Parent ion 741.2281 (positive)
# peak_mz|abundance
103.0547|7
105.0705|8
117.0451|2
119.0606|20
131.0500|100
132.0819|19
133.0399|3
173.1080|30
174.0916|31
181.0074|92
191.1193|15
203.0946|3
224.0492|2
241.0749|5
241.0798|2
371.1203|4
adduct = [2M+H]+
neutral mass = 370.1100
formula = C18H18N4O3S
fragments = 191.1193 C11H15N2O+; 174.0916 C11H12NO+; 173.1080 C11H13N2+; 132.0819 C9H10N+; 131.0500 C9H7O+; 119.0606 C7H7N2+; 105.0705 C8H9+; 103.0547 C8H7+
smiles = C1(c2ccccc2)CC(=O)NCCN1S(=O)(=O)c1c[nH]c2ncccc12
instrument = Bruker timsTOF Pro 2
collision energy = 60 eV
ccs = 261.0
